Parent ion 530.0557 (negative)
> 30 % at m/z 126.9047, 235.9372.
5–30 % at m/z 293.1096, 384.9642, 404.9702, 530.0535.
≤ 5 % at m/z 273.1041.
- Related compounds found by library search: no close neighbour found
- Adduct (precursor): [M-H]-
- Suggest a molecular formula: C21H21F3IN3O2
- Assign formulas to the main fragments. 235.9372 C6H4FIN-; 126.9047 I-
- What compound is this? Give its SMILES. O=C(c1ccc(F)c(F)c1Nc1ccc(I)cc1F)N1CC(O)(C2CCCCN2)C1
- Name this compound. Cobimetinib
- Instrument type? Orbitrap ID-X
- CE: stepped or merged NCE 20/30/60
